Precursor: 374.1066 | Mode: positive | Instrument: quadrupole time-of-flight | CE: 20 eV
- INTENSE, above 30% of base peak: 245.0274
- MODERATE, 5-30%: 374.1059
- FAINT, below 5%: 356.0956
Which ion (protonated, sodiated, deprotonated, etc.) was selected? [M+H]+
Neutral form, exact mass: 373.0984
Anyone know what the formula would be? C19H19NO5S
Annotate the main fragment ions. 356.0956 C19H18NO4S+; 245.0274 C13H9O3S+
Characteristic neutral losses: H2O (water) to 356.0956
Best-matching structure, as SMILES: O=C(O)C1CCCN(C(=O)c2ccc(-c3ccc4c(c3)OCCO4)s2)C1
